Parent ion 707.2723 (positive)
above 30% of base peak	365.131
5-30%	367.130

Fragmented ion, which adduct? [2M+Na]+
What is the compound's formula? C16H23FN2O3S
Putative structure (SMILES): CC(CC(=O)N1CCCC1CS(N)(=O)=O)Cc1cccc(F)c1
Instrument: Bruker timsTOF Pro 2
CE: 40 eV
CCS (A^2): 247.3
